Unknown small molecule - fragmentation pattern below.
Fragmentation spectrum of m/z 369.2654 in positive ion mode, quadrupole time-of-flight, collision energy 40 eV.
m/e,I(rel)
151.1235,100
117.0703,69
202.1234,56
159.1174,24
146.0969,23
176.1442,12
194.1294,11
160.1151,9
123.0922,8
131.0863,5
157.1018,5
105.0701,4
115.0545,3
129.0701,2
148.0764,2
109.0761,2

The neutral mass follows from [M+H]+ as 369.2654 - 1.0073 = 368.2581 Da.
Tolerance 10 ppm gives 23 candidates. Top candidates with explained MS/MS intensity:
C22H32N4O +1.4 ppm, 97%
C19H33FN4O2 -1.7 ppm, 77%
C20H37N2O2P -3.1 ppm, 74%
C15H29FN10 +5.6 ppm, 77%
C19H36N4OS -7.8 ppm, 77%
m/z 148.0764 -> C9H10NO+ (from C22H32N4O); no match within C15H29FN10.
Final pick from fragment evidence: C22H32N4O, at +1.4 ppm, RDBE 9.
Which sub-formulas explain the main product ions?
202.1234 C13H16NO+, loss of C9H17N3
194.1294 C10H16N3O+, loss of C12H17N
176.1442 C12H18N+, loss of C10H15N3O
159.1174 C12H15+, loss of C10H18N4O
151.1235 C9H15N2+, loss of C13H18N2O
146.0969 C10H12N+, loss of C12H21N3O
117.0703 C9H9+, loss of C13H24N4O
With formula C22H32N4O, the structure that explains the spectrum is Cc1nn(C)c(C)c1CC(C)NC(=O)N1CCc2ccccc2C(C)(C)C1.
